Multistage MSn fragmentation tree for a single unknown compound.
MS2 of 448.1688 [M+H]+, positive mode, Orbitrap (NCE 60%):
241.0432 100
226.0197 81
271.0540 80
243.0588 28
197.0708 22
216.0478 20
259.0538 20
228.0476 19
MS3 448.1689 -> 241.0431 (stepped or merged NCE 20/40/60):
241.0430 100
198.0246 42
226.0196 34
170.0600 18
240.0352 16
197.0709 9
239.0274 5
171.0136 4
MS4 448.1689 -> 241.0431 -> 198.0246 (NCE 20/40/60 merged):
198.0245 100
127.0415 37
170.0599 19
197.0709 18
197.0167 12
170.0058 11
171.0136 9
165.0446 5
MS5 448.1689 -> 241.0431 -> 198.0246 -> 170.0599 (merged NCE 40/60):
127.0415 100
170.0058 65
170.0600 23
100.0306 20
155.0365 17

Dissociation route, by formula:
C25H26N3O3S+ -(C12H17NO2)-> C13H9N2OS+ -(C2H3O)-> C11H6N2S+
{"formula": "C25H25N3O3S", "smiles": "CCc1cccc(CC)c1NC(=O)Cn1cnc2scc(-c3ccc(OC)cc3)c2c1=O"}
